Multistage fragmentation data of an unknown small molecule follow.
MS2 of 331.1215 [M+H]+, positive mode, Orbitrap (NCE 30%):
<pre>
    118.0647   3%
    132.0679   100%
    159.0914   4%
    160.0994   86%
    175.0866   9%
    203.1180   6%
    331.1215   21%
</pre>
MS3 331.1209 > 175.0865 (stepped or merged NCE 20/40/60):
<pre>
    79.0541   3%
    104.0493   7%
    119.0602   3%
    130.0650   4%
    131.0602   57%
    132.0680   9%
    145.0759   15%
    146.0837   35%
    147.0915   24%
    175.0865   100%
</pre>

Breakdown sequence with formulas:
C18H20ClN2O2+ -(C8H9ClO)-> C10H11N2O+
Formula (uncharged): C18H19ClN2O2
SMILES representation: CCOCCn1c(COc2ccc(Cl)cc2)nc2ccccc21
